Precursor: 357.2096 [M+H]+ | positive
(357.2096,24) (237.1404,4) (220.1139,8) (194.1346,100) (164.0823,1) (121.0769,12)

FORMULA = C20H25FN4O
FRAGMENTS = 237.1404 C13H18FN2O+, 220.1139 C13H15FNO+, 194.1346 C12H17FN+
GROUPS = urea; benzene ring; piperidine; pyrazole; aryl fluoride
SMILES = Cc1cc(F)ccc1C1CCN(C(=O)NC2CCc3cn[nH]c3C2)CC1
INSTRUMENT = Bruker timsTOF Pro 2
COLLISION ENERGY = 20 eV
CCS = 193.4
